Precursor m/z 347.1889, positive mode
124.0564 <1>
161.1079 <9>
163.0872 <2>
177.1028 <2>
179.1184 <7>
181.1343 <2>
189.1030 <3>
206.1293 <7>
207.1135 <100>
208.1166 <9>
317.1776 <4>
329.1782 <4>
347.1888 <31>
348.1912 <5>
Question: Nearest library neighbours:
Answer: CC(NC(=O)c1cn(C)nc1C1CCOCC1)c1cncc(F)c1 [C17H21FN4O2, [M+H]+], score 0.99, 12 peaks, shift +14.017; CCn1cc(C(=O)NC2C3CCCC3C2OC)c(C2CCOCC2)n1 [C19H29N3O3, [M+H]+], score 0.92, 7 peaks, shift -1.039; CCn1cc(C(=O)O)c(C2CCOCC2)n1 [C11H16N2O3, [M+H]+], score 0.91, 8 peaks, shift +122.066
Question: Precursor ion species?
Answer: [M+H]+
Question: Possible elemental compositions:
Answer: C12H29Cl2FN6 (+0.4 ppm), C18H23FN4O2 (+3.2 ppm), C14H28F2O7 (+3.8 ppm); 42 CHNOPSFCl formulas within 10 ppm
Question: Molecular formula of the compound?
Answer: C18H23FN4O2
Question: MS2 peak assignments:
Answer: 207.1135 C11H15N2O2+; 206.1293 C11H16N3O+; 161.1079 C10H13N2+
Question: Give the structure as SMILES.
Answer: CCn1cc(C(=O)NC(C)c2cncc(F)c2)c(C2CCOCC2)n1
Question: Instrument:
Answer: Bruker timsTOF Pro 2
Question: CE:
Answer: 20 eV
Question: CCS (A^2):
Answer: 178.9
